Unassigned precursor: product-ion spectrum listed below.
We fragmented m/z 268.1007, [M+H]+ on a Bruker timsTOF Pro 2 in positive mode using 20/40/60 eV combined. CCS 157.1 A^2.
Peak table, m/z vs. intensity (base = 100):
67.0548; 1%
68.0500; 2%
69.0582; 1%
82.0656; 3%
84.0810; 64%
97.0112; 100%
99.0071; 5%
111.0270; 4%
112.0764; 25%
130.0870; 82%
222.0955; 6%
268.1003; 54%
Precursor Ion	C13H18NO3S+
Fragments	222.0955 C12H16NOS+, 130.0870 C6H12NO2+, 112.0764 C6H10NO+, 97.0112 C5H5S+, 84.0810 C5H10N+
Formula	C13H17NO3S
Rdbe	6
Groups	carboxylic acid; amide; pyrrolidine; thiophene
Smiles	CC1(C(=O)O)CCN(C(=O)CCc2cccs2)C1
Name	3-methyl-1-[3-(thiophen-2-yl)propanoyl]pyrrolidine-3-carboxylic acid
